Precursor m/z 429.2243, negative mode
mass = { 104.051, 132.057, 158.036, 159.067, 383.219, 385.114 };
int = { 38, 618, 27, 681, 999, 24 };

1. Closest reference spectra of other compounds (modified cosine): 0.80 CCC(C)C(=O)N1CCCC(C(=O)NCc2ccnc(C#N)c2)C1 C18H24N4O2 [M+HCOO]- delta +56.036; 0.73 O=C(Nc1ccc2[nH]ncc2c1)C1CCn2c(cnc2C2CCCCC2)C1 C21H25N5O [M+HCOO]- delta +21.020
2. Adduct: [M+HCOO]-
3. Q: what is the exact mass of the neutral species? 384.2274
4. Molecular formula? C20H28N6O2
5. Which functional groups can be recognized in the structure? tertiary amine, urea, benzene ring, morpholine
6. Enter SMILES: O=C(NCC1(N2CCOCC2)CCCCC1)Nc1cnn(-c2ccccc2)n1
7. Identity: 1-{[1-(morpholin-4-yl)cyclohexyl]methyl}-3-(2-phenyl-2H-1,2,3-triazol-4-yl)urea
8. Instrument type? Bruker timsTOF Pro 2
9. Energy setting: stepped 20/40/60 eV
10. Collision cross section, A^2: 291.2
